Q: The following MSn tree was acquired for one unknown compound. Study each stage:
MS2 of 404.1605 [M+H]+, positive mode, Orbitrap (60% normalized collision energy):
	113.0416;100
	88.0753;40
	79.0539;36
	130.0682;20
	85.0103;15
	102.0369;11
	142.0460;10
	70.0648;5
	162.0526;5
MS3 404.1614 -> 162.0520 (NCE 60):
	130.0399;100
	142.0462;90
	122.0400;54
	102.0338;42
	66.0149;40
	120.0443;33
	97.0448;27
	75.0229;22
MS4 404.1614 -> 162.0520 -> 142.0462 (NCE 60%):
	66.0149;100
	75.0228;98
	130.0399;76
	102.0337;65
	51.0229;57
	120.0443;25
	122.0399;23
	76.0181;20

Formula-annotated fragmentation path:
C18H25F3N3O2S+ -(C11H18N2O2S)-> C7H7F3N+ -(FH)-> C7H6F2N+
What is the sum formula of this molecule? C18H24F3N3O2S. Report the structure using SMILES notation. O=C(NCC1(N2CCOCC2)CCSCC1)Nc1ccccc1C(F)(F)F.
